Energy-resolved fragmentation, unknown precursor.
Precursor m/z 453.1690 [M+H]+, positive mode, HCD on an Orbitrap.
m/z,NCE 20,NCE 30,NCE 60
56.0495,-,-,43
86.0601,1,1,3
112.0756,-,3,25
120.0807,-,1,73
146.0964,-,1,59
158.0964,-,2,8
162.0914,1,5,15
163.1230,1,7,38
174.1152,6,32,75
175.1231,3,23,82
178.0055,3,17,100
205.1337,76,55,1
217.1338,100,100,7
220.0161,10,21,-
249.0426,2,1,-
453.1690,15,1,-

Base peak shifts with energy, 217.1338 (C13H17N2O+) first, then 178.0055 (C9H5ClNO+) at the top of the ramp.
fragments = 220.0161 C11H7ClNO2+, 217.1338 C13H17N2O+, 205.1337 C12H17N2O+, 178.0055 C9H5ClNO+, 175.1231 C11H15N2+, 174.1152 C11H14N2+, 163.1230 C10H15N2+, 146.0964 C10H12N+
formula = C24H25ClN4O3
smiles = CC(=O)N1CCN(c2ccccc2CNC(=O)c2c(-c3ccccc3Cl)noc2C)CC1
